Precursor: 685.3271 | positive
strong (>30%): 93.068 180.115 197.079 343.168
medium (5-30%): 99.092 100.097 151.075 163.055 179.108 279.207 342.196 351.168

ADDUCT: [2M+H]+
NEUTRAL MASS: 342.1613
FORMULA: C16H26N2O4S
SMILES: C1CN(S(=O)(=O)c2cc(OCC)c(C)cc2OCC)CCN1C
NAME: 1-(2,5-diethoxy-4-methylbenzenesulfonyl)-4-methylpiperazine
INSTRUMENT: Bruker timsTOF Pro 2
COLLISION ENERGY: 60 eV
